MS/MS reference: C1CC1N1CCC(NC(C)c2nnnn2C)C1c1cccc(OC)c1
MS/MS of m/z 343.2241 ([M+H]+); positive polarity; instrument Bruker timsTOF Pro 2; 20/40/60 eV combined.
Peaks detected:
91.055 7 C7H7+; 98.097 30 C6H12N+; 121.065 15 C8H9O+
144.057 6; 159.078 6; 160.078 6 C10H10NO+
176.108 11 C11H14NO+; 188.106 6 C12H14NO+; 190.123 20 C12H16NO+
202.123 10 C13H16NO+; 204.116 7; 214.123 11 C14H16NO+
216.139 15 C14H18NO+; 230.130 8; 259.181 100 C16H23N2O+
343.225 14 C18H27N6O+
